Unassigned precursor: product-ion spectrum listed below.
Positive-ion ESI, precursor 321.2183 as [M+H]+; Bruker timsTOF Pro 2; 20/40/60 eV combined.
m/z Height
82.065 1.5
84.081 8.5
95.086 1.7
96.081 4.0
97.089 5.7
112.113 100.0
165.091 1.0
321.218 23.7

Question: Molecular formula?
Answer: C18H28N2O3
Question: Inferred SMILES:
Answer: COc1ccc(CCNC(=O)C2NCCCC2(C)C)cc1OC
